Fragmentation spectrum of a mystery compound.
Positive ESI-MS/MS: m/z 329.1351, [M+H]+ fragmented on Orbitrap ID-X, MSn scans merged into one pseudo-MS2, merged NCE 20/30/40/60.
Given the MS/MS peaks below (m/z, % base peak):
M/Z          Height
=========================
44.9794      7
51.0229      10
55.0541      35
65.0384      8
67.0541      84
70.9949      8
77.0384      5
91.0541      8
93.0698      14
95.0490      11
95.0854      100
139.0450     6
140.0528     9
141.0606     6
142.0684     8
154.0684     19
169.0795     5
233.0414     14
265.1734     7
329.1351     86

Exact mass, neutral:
328.1279
Name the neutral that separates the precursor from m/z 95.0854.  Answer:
C8H14N2O2S2
What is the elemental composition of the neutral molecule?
C15H24N2O2S2
How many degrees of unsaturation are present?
5
Deduced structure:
CC(C)c1nc(CCNS(=O)(=O)CC2CC3(CC3)C2)cs1
What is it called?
N-{2-[2-(propan-2-yl)-1,3-thiazol-4-yl]ethyl}-1-{spiro[2.3]hexan-5-yl}methanesulfonamide
